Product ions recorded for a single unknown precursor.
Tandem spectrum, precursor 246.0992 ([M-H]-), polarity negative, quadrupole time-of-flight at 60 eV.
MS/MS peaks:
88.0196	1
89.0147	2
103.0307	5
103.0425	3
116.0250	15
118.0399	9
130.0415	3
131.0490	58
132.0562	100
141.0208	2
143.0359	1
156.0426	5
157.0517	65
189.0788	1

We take [M-H]-, so the intact neutral weighs 246.0992 + 1.0073 = 247.1065 Da.
There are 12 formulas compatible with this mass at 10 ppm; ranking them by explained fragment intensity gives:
C11H13N5O2 -1.8 ppm, 100%
C9H12F3N5 +8.1 ppm, 66%
C6H13F4N5O +3.5 ppm, 62%
C11H18FNO2S +9.1 ppm, 40%
Fragment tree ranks C11H13N5O2 first (-1.8 ppm, RDBE 8).
MS2 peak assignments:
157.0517 C8H5N4-, loss of C3H7NO2
132.0562 C7H6N3-, loss of C4H6N2O2
118.0399 C6H4N3-, loss of C5H8N2O2
116.0250 C6H2N3-, loss of C5H10N2O2
103.0307 C6H3N2-, loss of C5H9N3O2
Parts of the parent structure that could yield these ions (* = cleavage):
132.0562 *c1cnc2[nH]nc(C)c2c1
118.0399 *c1cnc2[nH]nc(*)c2c1
116.0250 *c1cnc2[nH]nc(*)c2c1
Conclusion: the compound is CNC(=O)N(C)C(=O)c1cnc2[nH]nc(C)c2c1, formula C11H13N5O2.
